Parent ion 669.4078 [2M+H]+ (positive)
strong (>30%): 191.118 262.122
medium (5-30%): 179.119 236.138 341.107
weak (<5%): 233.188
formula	C17H26N4O3
smiles	Cc1ccc(C(=O)N(C)C)cc1NCC(=O)NC(=O)NC(C)(C)C
instrument	Bruker timsTOF Pro 2
collision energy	60 eV
ccs	240.0
